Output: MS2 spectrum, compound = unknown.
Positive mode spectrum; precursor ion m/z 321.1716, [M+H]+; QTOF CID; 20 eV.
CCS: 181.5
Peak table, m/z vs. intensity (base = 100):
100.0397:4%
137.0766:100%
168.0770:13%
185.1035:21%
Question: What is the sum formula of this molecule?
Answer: C16H21FN4O2
Question: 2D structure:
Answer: Cc1cc(C(C)NC(=O)CCc2nc(N(C)C)no2)ccc1F
